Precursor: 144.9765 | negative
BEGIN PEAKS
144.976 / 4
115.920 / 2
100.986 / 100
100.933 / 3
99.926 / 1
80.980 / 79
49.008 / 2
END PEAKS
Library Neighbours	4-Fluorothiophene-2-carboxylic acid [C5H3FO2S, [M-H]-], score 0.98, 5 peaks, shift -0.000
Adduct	[M-H]-
Formula	C5H3FO2S
Fragments	100.986 C4H2FS-, 80.980 C4HS-
Class	Thiophene carboxylic acids and derivatives
Smiles	Fc1ccc(C(=O)O)s1
Instrument	Orbitrap ID-X
Collision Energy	merged NCE 15/20/60
